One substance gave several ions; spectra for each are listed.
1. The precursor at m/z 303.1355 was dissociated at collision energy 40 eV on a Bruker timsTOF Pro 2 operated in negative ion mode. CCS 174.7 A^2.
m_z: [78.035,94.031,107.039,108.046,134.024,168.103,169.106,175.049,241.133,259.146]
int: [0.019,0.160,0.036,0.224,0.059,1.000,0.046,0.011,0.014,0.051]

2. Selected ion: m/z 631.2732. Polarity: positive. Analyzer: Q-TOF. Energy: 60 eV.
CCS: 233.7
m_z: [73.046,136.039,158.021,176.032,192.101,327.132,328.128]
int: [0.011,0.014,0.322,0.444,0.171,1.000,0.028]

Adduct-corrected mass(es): 304.1428 from 303.1355 as [M-H]-, 304.1420 from 631.2732 as [2M+Na]+.
Q: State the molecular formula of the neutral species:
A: C16H20N2O4
Q: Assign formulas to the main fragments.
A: from the [M-H]- precursor, 259.146 C15H19N2O2-, 168.103 C9H14NO2-, 134.024 C7H4NO2-, 108.046 C6H6NO-, 94.031 C5H4NO-
Q: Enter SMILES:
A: O=C(O)C1CC2CCCCC2N1C(=O)Cn1ccccc1=O
